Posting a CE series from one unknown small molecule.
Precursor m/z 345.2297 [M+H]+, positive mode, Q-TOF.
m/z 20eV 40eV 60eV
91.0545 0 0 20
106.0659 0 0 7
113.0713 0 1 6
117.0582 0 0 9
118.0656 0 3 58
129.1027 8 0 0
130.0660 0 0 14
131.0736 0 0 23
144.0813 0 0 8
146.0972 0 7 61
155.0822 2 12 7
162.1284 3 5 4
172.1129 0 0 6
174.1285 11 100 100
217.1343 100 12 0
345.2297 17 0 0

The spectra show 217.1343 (C13H17N2O+) as the strongest signal at low energy, with 174.1285 (C12H16N+) taking its place at high energy.
Fragments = 217.1343 C13H17N2O+, 174.1285 C12H16N+, 155.0822 C7H11N2O2+, 146.0972 C10H12N+, 131.0736 C9H9N+, 130.0660 C9H8N+, 118.0656 C8H8N+, 91.0545 C7H7+
Formula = C19H28N4O2
Smiles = CC(=O)NC1CCN(C(=O)NCc2ccccc2N2CCCCC2)C1
Name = 3-acetamido-N-{[2-(piperidin-1-yl)phenyl]methyl}pyrrolidine-1-carboxamide
